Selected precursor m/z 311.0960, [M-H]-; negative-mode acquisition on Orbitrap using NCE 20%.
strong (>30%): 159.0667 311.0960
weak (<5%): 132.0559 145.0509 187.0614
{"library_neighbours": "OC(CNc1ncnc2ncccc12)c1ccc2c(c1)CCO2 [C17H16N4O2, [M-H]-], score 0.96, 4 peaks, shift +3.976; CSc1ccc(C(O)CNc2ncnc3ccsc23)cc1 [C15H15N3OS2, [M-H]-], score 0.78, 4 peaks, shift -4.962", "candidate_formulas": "C18H17ClN2O (+1.1 ppm), C9H13FN10S (+1.1 ppm), C10H18ClF5N2O (+1.6 ppm), C16H16N4OS (-3.9 ppm); 26 CHNOPSFCl formulas within 5 ppm", "formula": "C16H16N4OS", "smiles": "c1nc(NCC(O)c2ccc(SC)cc2)c2cccnc2n1"}
